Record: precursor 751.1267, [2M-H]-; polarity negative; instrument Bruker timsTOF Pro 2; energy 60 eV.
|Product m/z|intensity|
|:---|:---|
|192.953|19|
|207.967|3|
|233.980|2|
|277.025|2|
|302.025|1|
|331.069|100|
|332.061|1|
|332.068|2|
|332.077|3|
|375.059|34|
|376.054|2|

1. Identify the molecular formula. C15H18ClFN2O4S
2. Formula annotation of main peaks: 192.953 C6H3ClFO2S-
3. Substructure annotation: carboxylic acid, tertiary amine, sulfonamide, benzene ring, piperazine, aryl fluoride, aryl chloride
4. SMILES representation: O=C(O)C(C1CC1)N1CCN(S(=O)(=O)c2ccc(F)c(Cl)c2)CC1
